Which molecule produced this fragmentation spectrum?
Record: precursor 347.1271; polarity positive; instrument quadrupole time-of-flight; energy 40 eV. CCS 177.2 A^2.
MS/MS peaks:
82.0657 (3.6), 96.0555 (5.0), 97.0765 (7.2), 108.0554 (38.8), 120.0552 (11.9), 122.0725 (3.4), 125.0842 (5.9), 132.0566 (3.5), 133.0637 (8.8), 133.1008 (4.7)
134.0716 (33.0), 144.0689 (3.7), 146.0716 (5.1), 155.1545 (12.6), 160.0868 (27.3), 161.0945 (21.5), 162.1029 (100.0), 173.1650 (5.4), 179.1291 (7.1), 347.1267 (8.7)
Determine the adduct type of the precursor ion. [M+H]+. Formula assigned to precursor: C17H20ClN4O2+. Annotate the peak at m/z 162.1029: C9H12N3+. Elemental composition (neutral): C17H19ClN4O2. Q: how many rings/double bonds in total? 10. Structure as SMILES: C1CC(NC(=O)COc2ccccc2Cl)CN(c2cccnn2)C1.
